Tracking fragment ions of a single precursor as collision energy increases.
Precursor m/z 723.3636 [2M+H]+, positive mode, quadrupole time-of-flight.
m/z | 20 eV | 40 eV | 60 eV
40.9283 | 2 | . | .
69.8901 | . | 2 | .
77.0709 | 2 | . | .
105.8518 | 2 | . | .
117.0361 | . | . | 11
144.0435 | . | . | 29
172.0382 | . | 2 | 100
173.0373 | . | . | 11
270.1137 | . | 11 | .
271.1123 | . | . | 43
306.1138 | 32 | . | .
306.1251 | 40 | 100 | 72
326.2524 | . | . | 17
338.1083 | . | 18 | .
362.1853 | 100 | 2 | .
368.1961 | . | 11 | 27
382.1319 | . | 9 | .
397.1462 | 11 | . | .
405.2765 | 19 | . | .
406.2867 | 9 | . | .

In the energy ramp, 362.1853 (C22H24N3O2+) starts as the base peak and 172.0382 (C10H6NO2+) ends as it.
Fragments: 362.1853 C22H24N3O2+, 306.1251 C18H16N3O2+, 172.0382 C10H6NO2+, 144.0435 C9H6NO+
Formula: C22H23N3O2
Smiles: C1CN(C(C)(C)C)c2ccccc2N1C(=O)c1cc2ccccc2c(=O)[nH]1
